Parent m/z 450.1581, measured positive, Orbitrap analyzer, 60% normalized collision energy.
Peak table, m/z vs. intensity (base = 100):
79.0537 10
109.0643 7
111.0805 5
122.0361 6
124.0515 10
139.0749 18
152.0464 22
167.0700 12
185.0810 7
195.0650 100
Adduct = [M+H]+
Neutral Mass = 449.1508
Candidate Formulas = C22H27NO7S (0.0 ppm), C17H25ClF5N3O3 (+0.8 ppm), C23H26ClF2N3S (+0.9 ppm); 106 CHNOPSFCl formulas within 5 ppm
Formula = C22H27NO7S
Fragments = 195.0650 C10H11O4+, 152.0464 C8H8O3+, 139.0749 C8H11O2+
Smiles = CCOC(=O)c1c(NC(=O)c2cc(OC)c(OC)c(OC)c2)sc2c1CC(C)(C)OC2
